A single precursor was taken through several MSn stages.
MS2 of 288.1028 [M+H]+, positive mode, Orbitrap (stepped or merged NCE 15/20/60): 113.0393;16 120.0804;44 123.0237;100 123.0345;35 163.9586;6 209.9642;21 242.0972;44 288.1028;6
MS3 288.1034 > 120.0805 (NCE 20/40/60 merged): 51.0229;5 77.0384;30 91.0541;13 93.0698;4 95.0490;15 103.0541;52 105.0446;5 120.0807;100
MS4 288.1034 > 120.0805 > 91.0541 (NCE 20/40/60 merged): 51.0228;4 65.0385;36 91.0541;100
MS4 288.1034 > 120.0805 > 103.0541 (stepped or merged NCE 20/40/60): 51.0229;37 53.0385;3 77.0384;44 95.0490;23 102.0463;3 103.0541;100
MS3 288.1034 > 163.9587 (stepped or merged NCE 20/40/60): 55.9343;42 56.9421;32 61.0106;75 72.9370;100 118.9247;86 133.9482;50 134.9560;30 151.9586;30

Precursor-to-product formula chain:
C16H15FNO3+ -(C8H5FO3)-> C8H10N+ -(CH3N)-> C7H7+
C16H15FNO3+ -(C8H5FO3)-> C8H10N+ -(H3N)-> C8H7+
FORMULA: C16H14FNO3
SMILES: O=C(NC(Cc1ccccc1)C(=O)O)c1ccc(F)cc1
